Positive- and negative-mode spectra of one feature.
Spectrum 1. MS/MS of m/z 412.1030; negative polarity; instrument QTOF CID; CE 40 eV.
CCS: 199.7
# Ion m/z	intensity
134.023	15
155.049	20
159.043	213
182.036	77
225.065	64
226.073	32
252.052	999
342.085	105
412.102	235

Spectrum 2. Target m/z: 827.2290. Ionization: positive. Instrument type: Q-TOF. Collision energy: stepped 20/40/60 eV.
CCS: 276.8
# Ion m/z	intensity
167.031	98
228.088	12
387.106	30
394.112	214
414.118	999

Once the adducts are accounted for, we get 413.1103 from 412.1030 as [M-H]-, 413.1109 from 827.2290 as [2M+H]+.
{"formula": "C20H14F3N5O2", "fragments": "from the [2M+H]+ precursor, 414.118 C20H15F3N5O2+; 167.031 C9H5F2O+", "smiles": "O=C(Cc1cccc(C(F)(F)F)c1)Nc1ccc(-n2ncc3c(=O)[nH]cnc32)cc1"}
